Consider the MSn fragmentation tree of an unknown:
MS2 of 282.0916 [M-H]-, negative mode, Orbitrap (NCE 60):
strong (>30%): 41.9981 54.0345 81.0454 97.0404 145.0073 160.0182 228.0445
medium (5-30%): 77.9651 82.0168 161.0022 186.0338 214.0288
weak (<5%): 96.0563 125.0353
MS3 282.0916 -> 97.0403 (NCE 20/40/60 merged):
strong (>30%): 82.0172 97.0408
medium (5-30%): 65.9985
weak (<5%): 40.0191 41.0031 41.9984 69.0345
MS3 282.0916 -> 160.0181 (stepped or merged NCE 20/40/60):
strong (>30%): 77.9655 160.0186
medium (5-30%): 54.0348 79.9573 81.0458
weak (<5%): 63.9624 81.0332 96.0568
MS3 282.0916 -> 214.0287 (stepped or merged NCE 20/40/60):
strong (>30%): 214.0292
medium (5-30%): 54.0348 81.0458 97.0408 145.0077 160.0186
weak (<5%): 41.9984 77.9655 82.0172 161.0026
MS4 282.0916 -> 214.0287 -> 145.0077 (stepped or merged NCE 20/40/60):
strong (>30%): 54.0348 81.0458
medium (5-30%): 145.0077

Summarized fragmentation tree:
C12H16N3O3S- -(C8H10O)-> C4H6N3O2S-
C12H16N3O3S- -(C5H8)-> C7H8N3O3S- -(C3H3NO)-> C4H5N2O2S-
formula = C12H17N3O3S
smiles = CC1CC=CCC1C(=O)NS(=O)(=O)c1ccnn1C
